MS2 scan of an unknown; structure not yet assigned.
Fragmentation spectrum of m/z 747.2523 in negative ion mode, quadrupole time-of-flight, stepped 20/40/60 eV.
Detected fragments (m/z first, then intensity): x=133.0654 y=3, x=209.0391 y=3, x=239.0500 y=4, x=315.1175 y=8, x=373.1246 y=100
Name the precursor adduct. [2M-H]-. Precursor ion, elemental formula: C38H43N4O8S2-. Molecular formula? C19H22N2O4S. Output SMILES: CC(NC(=O)COc1ccc2c(c1)CCC2)c1cccc(S(N)(=O)=O)c1.
